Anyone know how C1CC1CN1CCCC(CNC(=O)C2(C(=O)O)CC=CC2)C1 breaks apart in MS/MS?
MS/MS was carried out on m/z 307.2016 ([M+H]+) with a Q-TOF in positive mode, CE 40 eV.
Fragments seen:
96.081:22[C6H10N+] 98.097:91[C6H12N+] 115.124:39[C6H15N2+] 138.128:27[C9H16N+] 152.144:80[C10H18N+] 169.170:100[C10H21N2+] 209.166:33[C12H21N2O+] 263.213:30[C16H27N2O+]
